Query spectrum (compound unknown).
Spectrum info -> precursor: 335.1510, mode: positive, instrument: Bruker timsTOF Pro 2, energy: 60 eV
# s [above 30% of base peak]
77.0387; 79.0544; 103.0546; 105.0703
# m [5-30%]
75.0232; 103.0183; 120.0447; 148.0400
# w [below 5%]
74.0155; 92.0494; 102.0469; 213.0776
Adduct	[M+H]+
Formula	C19H18N4O2
Smiles	NC(=O)c1ccc(C(=O)Nc2ccnn2CCc2ccccc2)cc1
